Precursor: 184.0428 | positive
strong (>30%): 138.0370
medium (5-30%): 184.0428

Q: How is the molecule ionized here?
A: [M+H]+
Q: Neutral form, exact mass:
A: 183.0354
Q: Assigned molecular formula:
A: C8H9NO2S
Q: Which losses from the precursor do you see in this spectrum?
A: CH2O2 (formic acid (or H2O + CO)) to 138.0370
Q: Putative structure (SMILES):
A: O=C(O)C1CCCc2scnc21
Q: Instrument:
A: Orbitrap ID-X
Q: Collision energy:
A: NCE 20%
